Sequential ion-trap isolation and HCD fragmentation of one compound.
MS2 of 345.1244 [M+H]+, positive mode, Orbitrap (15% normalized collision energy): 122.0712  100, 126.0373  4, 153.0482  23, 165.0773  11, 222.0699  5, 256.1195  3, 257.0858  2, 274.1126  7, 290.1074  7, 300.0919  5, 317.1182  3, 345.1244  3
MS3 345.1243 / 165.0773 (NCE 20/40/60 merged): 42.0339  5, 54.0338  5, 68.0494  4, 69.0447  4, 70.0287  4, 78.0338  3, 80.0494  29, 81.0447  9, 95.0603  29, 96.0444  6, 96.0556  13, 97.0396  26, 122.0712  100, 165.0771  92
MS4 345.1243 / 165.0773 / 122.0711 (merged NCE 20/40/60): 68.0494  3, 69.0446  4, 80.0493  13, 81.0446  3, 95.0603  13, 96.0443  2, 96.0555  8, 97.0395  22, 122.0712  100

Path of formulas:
C14H17N8OS+, minus C7H8N4S gives C7H9N4O+, minus CHNO gives C6H8N3+
- Elemental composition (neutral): C14H16N8OS
- Suggested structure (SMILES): Cc1sc(-n2cnnn2)c(C(=O)NCCNc2ncccn2)c1C
